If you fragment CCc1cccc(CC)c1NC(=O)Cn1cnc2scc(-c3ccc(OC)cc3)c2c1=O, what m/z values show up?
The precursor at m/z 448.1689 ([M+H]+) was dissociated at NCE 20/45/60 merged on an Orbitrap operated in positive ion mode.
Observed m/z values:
strong (>30%): 271.0538 299.0486
medium (5-30%): 197.0709 216.0479 226.0198 241.0433 243.0589 259.0538 289.0644 448.1689
weak (<5%): 228.0477 256.0305
